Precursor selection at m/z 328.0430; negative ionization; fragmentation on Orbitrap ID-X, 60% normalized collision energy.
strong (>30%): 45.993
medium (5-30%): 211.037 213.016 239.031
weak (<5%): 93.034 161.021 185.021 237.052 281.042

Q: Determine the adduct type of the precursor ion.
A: [M-H]-
Q: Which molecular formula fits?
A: C14H10F3NO5
Q: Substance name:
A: Nitisinone
Q: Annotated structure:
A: O=C1CCCC(=O)C1C(=O)c1ccc(C(F)(F)F)cc1[N+](=O)[O-]
